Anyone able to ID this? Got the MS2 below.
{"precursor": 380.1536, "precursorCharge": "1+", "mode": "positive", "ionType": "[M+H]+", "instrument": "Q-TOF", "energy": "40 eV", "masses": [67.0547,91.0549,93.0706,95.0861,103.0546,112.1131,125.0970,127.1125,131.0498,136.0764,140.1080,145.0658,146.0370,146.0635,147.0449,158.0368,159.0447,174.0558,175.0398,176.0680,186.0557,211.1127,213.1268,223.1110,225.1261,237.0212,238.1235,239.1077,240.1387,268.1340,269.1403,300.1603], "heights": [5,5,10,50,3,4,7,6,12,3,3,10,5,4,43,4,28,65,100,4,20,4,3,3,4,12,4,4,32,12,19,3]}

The [M+H]+ assignment implies a neutral mass of 380.1536 - 1.0073 = 379.1463 Da.
91 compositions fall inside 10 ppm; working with C19H25NO5S (+2.6 ppm; RDBE 8).
The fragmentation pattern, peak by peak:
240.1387 C16H18NO+, loss of C3H8O4S
186.0557 C11H8NO2+, loss of C8H18O3S
174.0558 C10H8NO2+, loss of C9H18O3S
159.0447 C10H7O2+, loss of C9H19NO3S
147.0449 C9H7O2+, loss of C10H19NO3S
131.0498 C9H7O+, loss of C10H19NO4S
95.0861 C7H11+, loss of C12H15NO5S
Verdict: COC1CCCCCC1NC(=O)c1oc2ccccc2c1CS(C)(=O)=O (formula C19H25NO5S).
